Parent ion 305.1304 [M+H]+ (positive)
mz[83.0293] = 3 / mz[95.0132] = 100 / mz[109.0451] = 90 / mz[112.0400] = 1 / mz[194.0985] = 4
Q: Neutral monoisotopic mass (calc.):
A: 304.1223
Q: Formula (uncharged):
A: C16H17FN2O3
Q: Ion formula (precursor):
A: C16H18FN2O3+
Q: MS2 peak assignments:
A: 194.0985 C11H13FNO+; 109.0451 C7H6F+; 95.0132 C5H3O2+
Q: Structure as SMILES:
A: O=C(CCCNC(=O)c1ccco1)NCc1ccc(F)cc1
Q: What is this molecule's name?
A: N-[(4-fluorophenyl)methyl]-4-[(furan-2-yl)formamido]butanamide
Q: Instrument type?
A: Bruker timsTOF Pro 2
Q: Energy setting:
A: 40 eV
Q: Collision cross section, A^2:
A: 173.1
